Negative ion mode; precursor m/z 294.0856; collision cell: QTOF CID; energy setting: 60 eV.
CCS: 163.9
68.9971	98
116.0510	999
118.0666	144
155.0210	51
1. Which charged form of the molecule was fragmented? [M-H]-
2. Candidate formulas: C14H12F3N3O (-1.3 ppm), C11H13F4N3O2 (-5.1 ppm), C11H21NO4S2 (+5.7 ppm), C8H17ClF3N3O3 (+6.2 ppm), C8H14F5N3O3 (-9.0 ppm); 36 CHNOPSFCl formulas within 10 ppm
3. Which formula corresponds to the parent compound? C14H12F3N3O
4. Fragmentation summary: 118.0666 C8H8N-; 116.0510 C8H6N-; 68.9971 CF3-
5. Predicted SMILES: O=C(Cn1ccc(C(F)(F)F)n1)N1CCc2ccccc21
